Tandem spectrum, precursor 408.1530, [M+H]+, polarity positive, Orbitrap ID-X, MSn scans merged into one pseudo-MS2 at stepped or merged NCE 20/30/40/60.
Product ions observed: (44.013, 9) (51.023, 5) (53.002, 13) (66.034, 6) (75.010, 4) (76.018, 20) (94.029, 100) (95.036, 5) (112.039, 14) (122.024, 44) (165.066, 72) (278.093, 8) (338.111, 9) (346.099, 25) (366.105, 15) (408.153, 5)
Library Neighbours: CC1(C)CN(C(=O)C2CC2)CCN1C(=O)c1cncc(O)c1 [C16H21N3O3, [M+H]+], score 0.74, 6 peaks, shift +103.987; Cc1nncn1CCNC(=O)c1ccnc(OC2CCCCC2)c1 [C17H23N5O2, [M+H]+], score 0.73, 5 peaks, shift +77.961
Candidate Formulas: C20H20F3N3O3 (+0.1 ppm), C13H26ClF3N5O2P (-1.8 ppm), C15H29ClF3N3S2 (+3.4 ppm), C18H25F3NO4P (-3.9 ppm); 74 CHNOPSFCl formulas within 5 ppm
Formula: C20H20F3N3O3
Smiles: c1cc(C2C(=O)NCCN2C(=O)c2cncc(OC(C)C)c2)ccc1C(F)(F)F
